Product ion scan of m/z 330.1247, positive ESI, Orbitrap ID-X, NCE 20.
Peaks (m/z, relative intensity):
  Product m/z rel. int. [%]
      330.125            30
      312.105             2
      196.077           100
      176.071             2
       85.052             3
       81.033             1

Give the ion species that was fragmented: [M+H]+. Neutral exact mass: 329.1176. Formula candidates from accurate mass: C17H16FN3O3 (-0.4 ppm), C13H15N9S (+0.9 ppm), C18H20NO3P (-2.0 ppm), C12H20ClN7S (-4.6 ppm); 29 CHNOPSFCl formulas within 5 ppm. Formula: C17H16FN3O3. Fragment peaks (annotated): 196.077 C10H11FNO2+. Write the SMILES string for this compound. O=C(COc1ccccc1F)NCCn1cc(-c2ccoc2)cn1.
